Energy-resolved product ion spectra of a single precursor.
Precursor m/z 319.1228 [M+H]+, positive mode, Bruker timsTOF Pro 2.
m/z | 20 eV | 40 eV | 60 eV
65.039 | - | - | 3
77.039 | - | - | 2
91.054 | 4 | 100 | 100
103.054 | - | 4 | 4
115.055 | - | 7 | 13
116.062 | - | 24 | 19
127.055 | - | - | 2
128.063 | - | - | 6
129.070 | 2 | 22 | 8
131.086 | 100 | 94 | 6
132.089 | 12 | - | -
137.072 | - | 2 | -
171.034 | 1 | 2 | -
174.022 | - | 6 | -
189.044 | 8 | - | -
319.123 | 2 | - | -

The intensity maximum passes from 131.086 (C10H11+) at low energy to 91.054 (C7H7+) at high energy.
Q: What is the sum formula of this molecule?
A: C15H18N4O2S
Q: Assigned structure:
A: CS(=O)c1nncn1CC(=O)NC(c1ccccc1)C1CC1
Q: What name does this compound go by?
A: N-[cyclopropyl(phenyl)methyl]-2-(3-methanesulfinyl-4H-1,2,4-triazol-4-yl)acetamide
